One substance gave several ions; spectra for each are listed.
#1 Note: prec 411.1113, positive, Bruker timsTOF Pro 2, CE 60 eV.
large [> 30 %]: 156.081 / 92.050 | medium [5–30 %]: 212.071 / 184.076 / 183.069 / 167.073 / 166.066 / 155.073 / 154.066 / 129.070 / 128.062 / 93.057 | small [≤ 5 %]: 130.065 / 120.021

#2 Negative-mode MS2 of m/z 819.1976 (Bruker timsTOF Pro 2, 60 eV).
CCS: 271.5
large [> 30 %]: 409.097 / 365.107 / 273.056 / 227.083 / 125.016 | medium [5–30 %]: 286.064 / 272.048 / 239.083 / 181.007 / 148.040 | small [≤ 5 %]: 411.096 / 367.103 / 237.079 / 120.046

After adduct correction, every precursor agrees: 410.1040 from 411.1113 as [M+H]+, 410.1024 from 819.1976 as [2M-H]-.
FORMULA: C22H19ClN2O4
FRAGMENTS: from the [2M-H]- precursor, 409.097 C22H18ClN2O4-; 365.107 C21H18ClN2O2-; 272.048 C15H11ClNO2-; 227.083 C13H11N2O2-; 125.016 C7H6Cl-
SMILES: O=C(NC(Cc1cccc(Cl)c1)C(=O)O)c1cccc(OCc2cccnc2)c1
